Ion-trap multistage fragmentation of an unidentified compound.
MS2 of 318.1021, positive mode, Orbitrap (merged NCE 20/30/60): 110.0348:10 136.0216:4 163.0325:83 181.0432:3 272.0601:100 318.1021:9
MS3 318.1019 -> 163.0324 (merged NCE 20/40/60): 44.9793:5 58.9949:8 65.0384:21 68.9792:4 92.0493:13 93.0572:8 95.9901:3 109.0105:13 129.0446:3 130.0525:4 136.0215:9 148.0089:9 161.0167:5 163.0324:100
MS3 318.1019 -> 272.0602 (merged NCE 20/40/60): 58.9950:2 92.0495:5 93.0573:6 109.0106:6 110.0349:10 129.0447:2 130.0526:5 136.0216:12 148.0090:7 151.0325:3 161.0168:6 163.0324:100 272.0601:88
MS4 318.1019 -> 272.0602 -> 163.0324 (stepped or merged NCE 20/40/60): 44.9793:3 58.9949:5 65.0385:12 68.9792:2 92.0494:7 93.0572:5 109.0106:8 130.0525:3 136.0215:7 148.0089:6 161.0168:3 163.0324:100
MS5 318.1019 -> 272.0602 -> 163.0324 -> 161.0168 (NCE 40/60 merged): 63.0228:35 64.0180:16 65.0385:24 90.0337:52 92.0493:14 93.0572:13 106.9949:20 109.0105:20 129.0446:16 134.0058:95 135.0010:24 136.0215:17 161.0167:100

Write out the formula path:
C14H16N5O2S+ -(C6H9N3O2)-> C8H7N2S+
C14H16N5O2S+ -(C2H6O)-> C12H10N5OS+ -(C4H3N3O)-> C8H7N2S+ -(H2)-> C8H5N2S+
adduct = [M+H]+
formula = C14H15N5O2S
smiles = CCOC(=O)c1cnn(-c2ncnc3sc(C)c(C)c23)c1N
